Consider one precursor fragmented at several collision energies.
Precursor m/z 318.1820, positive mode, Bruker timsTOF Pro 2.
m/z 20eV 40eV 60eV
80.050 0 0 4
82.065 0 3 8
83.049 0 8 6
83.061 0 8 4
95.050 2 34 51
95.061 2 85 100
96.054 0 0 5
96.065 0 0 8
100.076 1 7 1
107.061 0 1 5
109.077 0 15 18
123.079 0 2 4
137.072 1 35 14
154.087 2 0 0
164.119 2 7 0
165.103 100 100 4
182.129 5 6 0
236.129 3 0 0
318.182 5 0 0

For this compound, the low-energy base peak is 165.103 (C9H13N2O+) and the high-energy base peak is 95.061 (C5H7N2+).
ADDUCT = [M+H]+
FRAGMENTS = 165.103 C9H13N2O+, 137.072 C7H9N2O+, 109.077 C6H9N2+, 95.061 C5H7N2+, 95.050 C6H7O+
FORMULA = C17H23N3O3
SMILES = O=C(CCc1ccc(C)o1)NC1CCCOC1c1cnn(C)c1
